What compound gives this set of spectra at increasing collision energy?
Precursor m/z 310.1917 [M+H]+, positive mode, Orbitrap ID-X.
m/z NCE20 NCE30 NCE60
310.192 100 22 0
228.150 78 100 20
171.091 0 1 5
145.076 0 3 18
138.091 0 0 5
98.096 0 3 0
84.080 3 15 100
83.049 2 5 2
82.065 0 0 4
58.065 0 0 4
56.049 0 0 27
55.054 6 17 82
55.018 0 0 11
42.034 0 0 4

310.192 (C19H24N3O+) is most intense at low collision energy but is overtaken by 84.080 (C5H10N+) at high collision energy.
Assign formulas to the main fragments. 228.150 C14H18N3+, 145.076 C9H9N2+, 84.080 C5H10N+, 56.049 C3H6N+, 55.054 C4H7+, 55.018 C3H3O+
From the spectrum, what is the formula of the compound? C19H23N3O
Structure, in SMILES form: O=C(C1CCC1)N1CCC(c2cnn(-c3ccccc3)c2)CC1
Identity: 1-CYCLOBUTANECARBONYL-4-(1-PHENYL-1H-PYRAZOL-4-YL)PIPERIDINE
